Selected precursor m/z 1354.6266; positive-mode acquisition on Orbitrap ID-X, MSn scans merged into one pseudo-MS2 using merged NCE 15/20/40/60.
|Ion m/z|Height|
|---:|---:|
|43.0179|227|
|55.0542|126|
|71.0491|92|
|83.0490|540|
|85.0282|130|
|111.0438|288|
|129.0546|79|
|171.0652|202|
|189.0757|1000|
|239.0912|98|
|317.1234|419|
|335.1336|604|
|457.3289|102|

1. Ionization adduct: [M+NH4]+
2. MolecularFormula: C62H96O31
3. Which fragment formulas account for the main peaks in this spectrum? 335.1336 C14H23O9+; 317.1234 C14H21O8+; 189.0757 C8H13O5+; 83.0490 C5H7O+; 43.0179 C2H3O+
4. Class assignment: Terpene glycosides
5. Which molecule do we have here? Herniariasaponin 3
6. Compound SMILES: CC(=O)OC1C(C)OC(OC(=O)C23CCC(C)(C)CC2C2=CCC4C5(C)CC(O)C(OC6OC(C(=O)O)C(O)C(O)C6O)C(C)(C(=O)O)C5CCC4(C)C2(C)CC3)C(OC2OC(C)C(O)C(OC3OC(CO)C(O)C(O)C3O)C2O)C1OC1OC(CO)C(O)C(O)C1O
7. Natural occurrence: Herniaria glabra
